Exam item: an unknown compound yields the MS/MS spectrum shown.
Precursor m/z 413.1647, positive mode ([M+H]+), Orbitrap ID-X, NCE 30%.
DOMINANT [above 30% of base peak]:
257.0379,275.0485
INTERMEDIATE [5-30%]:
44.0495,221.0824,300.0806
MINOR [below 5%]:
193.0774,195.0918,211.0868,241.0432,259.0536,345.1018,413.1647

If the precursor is [M+H]+, then M = 413.1647 - 1.0073 = 412.1574 Da.
Taking C21H24N4O3S from the 84 candidates at 5 ppm (+1.2 ppm error, RDBE 12).
Sub-formulas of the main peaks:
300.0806 C15H14N3O2S+, loss of C6H11NO
257.0379 C13H9N2O2S+, loss of C8H16N2O
44.0495 C2H6N+, loss of C19H19N3O3S
Candidate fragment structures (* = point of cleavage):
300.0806 *CN(C)S(=O)(=O)c1ccc2nc(-c3ccccc3)[nH]c2c1
257.0379 *S(=O)(=O)c1ccc2nc(-c3ccccc3)[nH]c2c1
Molecule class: Organoheterocyclic compounds > Benzimidazoles > Phenylbenzimidazoles
The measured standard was N-CYCLOPENTYL-2-(N-METHYL2-PHENYL-1H-1,3-BENZODIAZOLE-5-SULFONAMIDO)ACETAMIDE (C21H24N4O3S), SMILES CN(CC(=O)NC1CCCC1)S(=O)(=O)c1ccc2nc(-c3ccccc3)[nH]c2c1.
